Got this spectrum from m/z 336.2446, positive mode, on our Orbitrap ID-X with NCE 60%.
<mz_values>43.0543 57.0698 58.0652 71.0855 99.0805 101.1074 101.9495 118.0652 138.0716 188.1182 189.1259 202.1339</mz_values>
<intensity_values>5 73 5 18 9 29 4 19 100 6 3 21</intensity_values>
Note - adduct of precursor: [M+H]+
Which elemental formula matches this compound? C19H30FN3O
Structure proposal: CN1CCN(C(CNC(=O)CC(C)(C)C)c2ccc(F)cc2)CC1
